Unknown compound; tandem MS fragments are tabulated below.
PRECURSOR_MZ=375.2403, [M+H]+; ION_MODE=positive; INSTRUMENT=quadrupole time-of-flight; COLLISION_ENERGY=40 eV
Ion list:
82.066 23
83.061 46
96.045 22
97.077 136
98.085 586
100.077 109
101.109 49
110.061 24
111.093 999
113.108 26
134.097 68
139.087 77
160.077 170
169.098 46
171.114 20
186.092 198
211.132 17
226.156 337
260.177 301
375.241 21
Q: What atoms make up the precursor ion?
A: C20H31N4O3+
Q: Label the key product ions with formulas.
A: 260.177 C15H22N3O+, 226.156 C11H20N3O2+, 186.092 C12H12NO+, 160.077 C10H10NO+, 111.093 C6H11N2+, 100.077 C5H10NO+, 98.085 C5H10N2+, 97.077 C5H9N2+
Q: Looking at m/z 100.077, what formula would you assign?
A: C5H10NO+
Q: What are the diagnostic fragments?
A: 100.077 = methylene-morpholinium
Q: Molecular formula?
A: C20H30N4O3
Q: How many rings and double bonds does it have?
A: 8
Q: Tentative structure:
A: Cc1ccc(NC(=O)CN2CCN(CC(=O)N3CCOCC3)CC2)cc1C
